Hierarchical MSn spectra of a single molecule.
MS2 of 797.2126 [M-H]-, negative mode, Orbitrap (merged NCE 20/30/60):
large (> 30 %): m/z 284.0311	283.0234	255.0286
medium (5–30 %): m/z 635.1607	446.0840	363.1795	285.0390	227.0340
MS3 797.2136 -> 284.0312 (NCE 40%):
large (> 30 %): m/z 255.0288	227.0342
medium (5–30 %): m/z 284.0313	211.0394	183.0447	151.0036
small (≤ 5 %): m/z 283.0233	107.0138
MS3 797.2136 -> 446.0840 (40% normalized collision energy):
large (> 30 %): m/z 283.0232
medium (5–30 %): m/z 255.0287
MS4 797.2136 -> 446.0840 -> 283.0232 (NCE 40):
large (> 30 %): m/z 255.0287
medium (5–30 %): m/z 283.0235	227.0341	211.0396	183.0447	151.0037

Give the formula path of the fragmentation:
C35H41O21- -(C20H33O15)-> C15H8O6-
C35H41O21- -(C14H23O10)-> C21H18O11- -(C6H11O5)-> C15H7O6-
Give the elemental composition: C35H42O21
Inferred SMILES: CC(=O)OCC1OC(Oc2c(-c3ccc(O)cc3)oc3cc(OC4OC(CO)C(O)C(O)C4O)cc(O)c3c2=O)C(OC2OC(C)C(O)C(O)C2O)C(O)C1O
